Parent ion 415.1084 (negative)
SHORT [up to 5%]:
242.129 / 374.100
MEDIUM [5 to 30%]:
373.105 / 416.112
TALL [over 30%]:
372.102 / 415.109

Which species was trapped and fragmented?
[M-H]-
Which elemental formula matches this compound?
C19H20N4O5S
NEUTRAL_LOSSES:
CHNO (isocyanic acid) to 372.102
Substructures:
amide, sulfonamide, benzene ring, indole, piperazine, furan
What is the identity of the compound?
5-({4-[2-(1H-indol-3-yl)acetyl]piperazin-1-yl}sulfonyl)furan-2-carboxamide
Give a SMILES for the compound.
NC(=O)c1ccc(S(=O)(=O)N2CCN(C(=O)Cc3c[nH]c4ccccc34)CC2)o1
MS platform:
Bruker timsTOF Pro 2
Which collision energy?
20 eV
Collision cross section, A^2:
184.3
